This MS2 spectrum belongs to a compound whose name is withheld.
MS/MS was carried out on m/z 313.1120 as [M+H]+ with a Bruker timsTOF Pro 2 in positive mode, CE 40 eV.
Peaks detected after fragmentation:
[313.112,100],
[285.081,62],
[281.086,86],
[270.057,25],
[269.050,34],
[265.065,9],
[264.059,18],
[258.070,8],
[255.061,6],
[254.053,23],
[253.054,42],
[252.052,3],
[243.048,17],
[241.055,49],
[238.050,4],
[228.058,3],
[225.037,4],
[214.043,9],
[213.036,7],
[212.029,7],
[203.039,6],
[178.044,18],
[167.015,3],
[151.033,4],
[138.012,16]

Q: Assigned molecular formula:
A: C16H16N4OS
Q: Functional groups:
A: methoxy, aniline nitrogen, benzene ring, pyrrolidine, pyrimidine
Q: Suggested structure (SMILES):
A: COC1CCN(c2ncnc3c(-c4ccccc4)nsc23)C1
